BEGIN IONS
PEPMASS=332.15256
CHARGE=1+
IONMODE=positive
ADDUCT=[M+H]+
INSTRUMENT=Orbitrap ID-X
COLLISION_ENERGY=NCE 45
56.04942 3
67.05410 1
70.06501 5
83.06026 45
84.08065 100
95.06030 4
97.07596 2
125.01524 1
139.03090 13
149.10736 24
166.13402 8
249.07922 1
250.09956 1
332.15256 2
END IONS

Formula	C18H22ClN3O
Precursor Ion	C18H23ClN3O+
Fragments	149.10736 C9H13N2+, 84.08065 C5H10N+, 83.06026 C4H7N2+
Groups	amide; benzene ring; piperidine; pyrazole; aryl chloride
Smiles	Cn1nccc1C1CCCCN1C(=O)CCc1cccc(Cl)c1
